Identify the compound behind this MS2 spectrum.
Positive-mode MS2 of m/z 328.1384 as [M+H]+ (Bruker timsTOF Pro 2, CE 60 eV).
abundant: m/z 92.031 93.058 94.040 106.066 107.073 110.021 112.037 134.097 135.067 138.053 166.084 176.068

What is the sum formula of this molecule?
C14H16F3N5O
Propose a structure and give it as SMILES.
O=C(Nc1ccnc2ccnn12)C1CCN(CC(F)(F)F)CC1
